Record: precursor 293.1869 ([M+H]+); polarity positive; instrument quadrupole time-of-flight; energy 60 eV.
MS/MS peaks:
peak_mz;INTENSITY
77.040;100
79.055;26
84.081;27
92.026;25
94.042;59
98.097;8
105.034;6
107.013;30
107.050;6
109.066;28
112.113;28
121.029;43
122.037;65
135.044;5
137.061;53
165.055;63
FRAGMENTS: 165.055 C9H9O3+, 122.037 C7H6O2+, 77.040 C6H5+
FORMULA: C16H24N2O3
RDBE: 6
GROUPS: amide, methoxy, tertiary amine, benzene ring, pyrrolidine
SMILES: CCN1CCCC1CNC(=O)c1ccc(OC)c(OC)c1
